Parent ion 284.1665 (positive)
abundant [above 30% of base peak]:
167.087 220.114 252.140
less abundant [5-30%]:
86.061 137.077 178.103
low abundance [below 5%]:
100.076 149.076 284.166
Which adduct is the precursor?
[M+H]+
Which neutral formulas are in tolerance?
C8H22FN7OS (+0.6 ppm), C15H22FNO3 (+3.0 ppm), C11H21N7S (+4.6 ppm), C15H25NO2S (-4.9 ppm), C10H23ClFN5O (+6.0 ppm); 17 CHNOPSFCl formulas within 10 ppm
Based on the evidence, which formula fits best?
C15H22FNO3
Observed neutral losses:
CH4O (methanol) to 252.140
Signature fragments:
100.076 = methylene-morpholinium
How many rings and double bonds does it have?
5
Structure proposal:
COC(CN1CCOC(c2ccc(F)c(C)c2)C1)OC
MS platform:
Bruker timsTOF Pro 2
Collision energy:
20 eV
CCS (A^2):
169.6
